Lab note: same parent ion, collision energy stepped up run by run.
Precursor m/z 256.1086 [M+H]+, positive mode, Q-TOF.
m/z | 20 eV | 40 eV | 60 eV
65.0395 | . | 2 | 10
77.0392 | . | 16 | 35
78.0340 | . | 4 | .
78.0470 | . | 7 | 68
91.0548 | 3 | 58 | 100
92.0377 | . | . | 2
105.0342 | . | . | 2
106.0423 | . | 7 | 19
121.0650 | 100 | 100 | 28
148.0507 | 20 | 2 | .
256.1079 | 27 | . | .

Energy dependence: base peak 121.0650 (C8H9O+) at low CE -> 91.0548 (C7H7+) at high CE.
Question: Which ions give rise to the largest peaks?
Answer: 148.0507 C7H6N3O+; 121.0650 C8H9O+; 91.0548 C7H7+; 78.0470 C6H6+; 77.0392 C6H5+
Question: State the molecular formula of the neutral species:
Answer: C14H13N3O2
Question: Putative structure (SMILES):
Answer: COc1cccc(Cn2nc3ccccn3c2=O)c1
Question: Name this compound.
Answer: 2-[(3-methoxyphenyl)methyl]-2H,3H-[1,2,4]triazolo[4,3-a]pyridin-3-one
